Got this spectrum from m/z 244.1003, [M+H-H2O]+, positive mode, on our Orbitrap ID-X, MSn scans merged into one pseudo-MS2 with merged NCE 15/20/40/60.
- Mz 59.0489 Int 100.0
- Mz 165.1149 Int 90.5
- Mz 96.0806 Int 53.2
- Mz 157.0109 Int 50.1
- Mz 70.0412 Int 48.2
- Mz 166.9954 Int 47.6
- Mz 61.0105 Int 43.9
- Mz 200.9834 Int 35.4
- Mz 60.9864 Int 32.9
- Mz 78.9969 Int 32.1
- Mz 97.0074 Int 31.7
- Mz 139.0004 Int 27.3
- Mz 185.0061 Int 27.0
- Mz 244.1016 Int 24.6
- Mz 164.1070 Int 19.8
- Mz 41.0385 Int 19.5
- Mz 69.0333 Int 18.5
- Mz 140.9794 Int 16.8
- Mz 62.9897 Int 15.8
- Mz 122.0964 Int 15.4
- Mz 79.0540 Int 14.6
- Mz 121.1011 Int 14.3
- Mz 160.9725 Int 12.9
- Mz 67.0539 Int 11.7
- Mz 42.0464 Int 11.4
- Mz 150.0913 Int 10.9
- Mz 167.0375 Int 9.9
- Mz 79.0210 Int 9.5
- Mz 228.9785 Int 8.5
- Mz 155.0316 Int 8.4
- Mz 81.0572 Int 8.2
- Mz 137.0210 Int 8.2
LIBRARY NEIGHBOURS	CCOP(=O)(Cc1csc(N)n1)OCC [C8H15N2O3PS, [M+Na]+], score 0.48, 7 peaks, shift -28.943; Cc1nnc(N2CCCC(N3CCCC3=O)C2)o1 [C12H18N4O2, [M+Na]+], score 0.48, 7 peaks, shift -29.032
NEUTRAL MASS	261.1035
FORMULA	C11H19NO4S
FRAGMENTS	165.1149 C10H15NO+; 96.0806 C6H10N+; 70.0412 C4H6O+; 61.0105 C2H5S+; 59.0489 C3H7O+
RDBE	3
SMILES	CC(C)(C(=O)N1CC(O)(C2CC2)C1)S(C)(=O)=O
